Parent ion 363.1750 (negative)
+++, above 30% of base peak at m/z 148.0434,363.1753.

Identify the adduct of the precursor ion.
[M-H]-
Identify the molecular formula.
C19H28N2O3S
Structure, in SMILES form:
C(NC(=O)N1CCCS(=O)(=O)CC1)c1ccc(C2CCCCC2)cc1
Compound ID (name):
N-[(4-cyclohexylphenyl)methyl]-1,1-dioxo-1lambda6,4-thiazepane-4-carboxamide
Which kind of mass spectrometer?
Bruker timsTOF Pro 2
Which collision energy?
20 eV
CCS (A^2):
197.6
